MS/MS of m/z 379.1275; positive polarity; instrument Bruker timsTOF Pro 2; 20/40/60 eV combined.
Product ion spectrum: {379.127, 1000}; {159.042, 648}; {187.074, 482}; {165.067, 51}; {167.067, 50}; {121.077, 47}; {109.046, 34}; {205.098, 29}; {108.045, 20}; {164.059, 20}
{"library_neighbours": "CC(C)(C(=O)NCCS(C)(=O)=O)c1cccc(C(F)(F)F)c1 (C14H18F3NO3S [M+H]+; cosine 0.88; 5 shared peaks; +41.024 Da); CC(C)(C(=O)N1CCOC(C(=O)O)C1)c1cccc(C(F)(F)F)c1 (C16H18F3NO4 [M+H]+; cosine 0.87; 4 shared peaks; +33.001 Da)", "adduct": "[M+H]+", "formula": "C19H17F3N2O3", "fragments": "187.074 C10H10F3+", "smiles": "Cn1c(=O)oc2cc(NC(=O)C(C)(C)c3cccc(C(F)(F)F)c3)ccc21"}
